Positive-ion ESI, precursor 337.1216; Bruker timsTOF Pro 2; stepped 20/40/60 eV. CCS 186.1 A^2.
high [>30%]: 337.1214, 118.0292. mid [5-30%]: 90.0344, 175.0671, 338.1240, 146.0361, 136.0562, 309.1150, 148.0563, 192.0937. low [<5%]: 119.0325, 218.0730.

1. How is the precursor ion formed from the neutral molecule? [M+H]+
2. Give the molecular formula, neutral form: C17H13FN6O
3. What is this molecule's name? N-[1-(2-fluorophenyl)-5-methyl-1H-pyrazol-4-yl]-1H-1,2,3-benzotriazole-5-carboxamide
4. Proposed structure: Cc1c(NC(=O)c2ccc3[nH]nnc3c2)cnn1-c1ccccc1F
